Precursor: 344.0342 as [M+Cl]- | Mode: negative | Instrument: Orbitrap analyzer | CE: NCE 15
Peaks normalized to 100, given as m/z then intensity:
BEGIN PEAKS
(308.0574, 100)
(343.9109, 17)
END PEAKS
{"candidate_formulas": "C12H14F3NO3S (+0.5 ppm), C17H11NO5 (+3.5 ppm), C9H16ClN5O3S (-4.7 ppm); 30 CHNOPSFCl formulas within 5 ppm", "formula": "C12H14F3NO3S", "neutral_losses": "ClH (hydrogen chloride) to 308.0574", "smiles": "O=S(=O)(NCC1CCCO1)c1cccc(C(F)(F)F)c1"}
